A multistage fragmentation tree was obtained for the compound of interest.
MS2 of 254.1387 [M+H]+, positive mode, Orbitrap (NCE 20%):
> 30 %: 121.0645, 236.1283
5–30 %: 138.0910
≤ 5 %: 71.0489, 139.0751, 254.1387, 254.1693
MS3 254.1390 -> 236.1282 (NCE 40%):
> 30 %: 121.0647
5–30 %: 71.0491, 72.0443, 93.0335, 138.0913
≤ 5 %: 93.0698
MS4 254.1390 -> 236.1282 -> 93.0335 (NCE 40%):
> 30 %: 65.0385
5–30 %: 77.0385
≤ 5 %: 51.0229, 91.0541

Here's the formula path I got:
C13H20NO4+ -(H2O)-> C13H18NO3+ -(C7H13NO2)-> C6H5O+
1. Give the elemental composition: C13H19NO4
2. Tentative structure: O=C(NC1C2CCC(C2)C1C(=O)O)C1CCCO1
